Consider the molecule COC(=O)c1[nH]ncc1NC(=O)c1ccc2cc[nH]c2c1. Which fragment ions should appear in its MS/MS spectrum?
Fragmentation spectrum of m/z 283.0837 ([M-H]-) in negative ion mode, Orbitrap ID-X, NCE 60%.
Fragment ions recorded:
41.998|13 CNO-
50.003|6 C3N-
53.003|24
79.006|26 C4HNO-
108.020|14 C4H2N3O-
115.042|7 C8H5N-
116.050|58 C8H6N-
140.049|5
141.045|100 C9H5N2-
152.050|5
168.045|6
169.040|8
